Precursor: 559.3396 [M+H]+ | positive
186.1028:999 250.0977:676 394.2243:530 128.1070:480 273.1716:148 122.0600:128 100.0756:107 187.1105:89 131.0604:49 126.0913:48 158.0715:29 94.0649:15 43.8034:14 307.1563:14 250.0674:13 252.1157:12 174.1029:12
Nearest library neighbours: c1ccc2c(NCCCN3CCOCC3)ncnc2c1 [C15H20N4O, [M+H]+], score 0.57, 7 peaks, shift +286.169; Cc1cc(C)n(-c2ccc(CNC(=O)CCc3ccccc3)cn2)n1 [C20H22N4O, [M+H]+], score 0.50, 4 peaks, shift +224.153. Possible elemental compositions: C32H42N6O3 (+0.9 ppm), C24H46N8O5S (+2.0 ppm), C24H46F4N6O2S (-2.8 ppm), C25H50F3N4O2PS (-3.8 ppm); 105 CHNOPSFCl formulas within 5 ppm. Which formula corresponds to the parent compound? C32H42N6O3. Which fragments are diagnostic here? 100.0756 = methylene-morpholinium. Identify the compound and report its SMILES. Cc1ccc(CCCO)c(NCc2ccc3nc(NCCCN4CCOCC4)n(Cc4nc(C)ccc4O)c3c2)c1. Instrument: Orbitrap ID-X. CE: NCE 20/30/60 merged.
